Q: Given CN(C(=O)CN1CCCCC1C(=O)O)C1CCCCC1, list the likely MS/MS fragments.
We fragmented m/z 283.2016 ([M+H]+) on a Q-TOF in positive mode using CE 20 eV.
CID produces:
# intense
142.0869 283.2020
# moderate
114.1284 237.1963
# faint
114.0918
